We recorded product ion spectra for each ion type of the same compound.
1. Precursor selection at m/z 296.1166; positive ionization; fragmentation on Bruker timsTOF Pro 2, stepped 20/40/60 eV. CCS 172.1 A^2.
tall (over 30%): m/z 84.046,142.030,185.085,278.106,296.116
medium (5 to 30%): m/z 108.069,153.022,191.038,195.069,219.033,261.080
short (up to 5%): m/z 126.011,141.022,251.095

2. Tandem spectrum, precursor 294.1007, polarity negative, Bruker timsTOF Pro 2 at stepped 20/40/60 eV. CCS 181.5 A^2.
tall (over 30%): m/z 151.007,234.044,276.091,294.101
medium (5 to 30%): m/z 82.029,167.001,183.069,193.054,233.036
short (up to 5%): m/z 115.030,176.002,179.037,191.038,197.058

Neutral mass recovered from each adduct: 295.1093 from 296.1166 as [M+H]+, 295.1080 from 294.1007 as [M-H]-.
Question: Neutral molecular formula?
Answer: C14H18ClN3O2
Question: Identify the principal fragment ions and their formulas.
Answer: from the [M-H]- precursor, 276.091 C14H15ClN3O-, 234.044 C11H9ClN3O-, 193.054 C10H10ClN2-, 151.007 C7H4ClN2-, 82.029 C4H4NO-
Question: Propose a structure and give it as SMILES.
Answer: CCCNc1ccc(Cl)cc1NC(=O)C1CCC(=O)N1
